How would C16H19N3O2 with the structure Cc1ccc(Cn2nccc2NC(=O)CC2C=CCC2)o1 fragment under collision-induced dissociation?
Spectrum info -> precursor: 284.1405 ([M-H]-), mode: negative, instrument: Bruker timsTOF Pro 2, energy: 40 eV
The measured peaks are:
strong (>30%): 82.041 [C3H4N3-] 190.099 [C10H12N3O-]
medium (5-30%): 108.020 [C4H2N3O-]
weak (<5%): 107.050 [C7H7O-] 111.045 122.049 [C6H6N2O-] 134.072 [C7H8N3-]
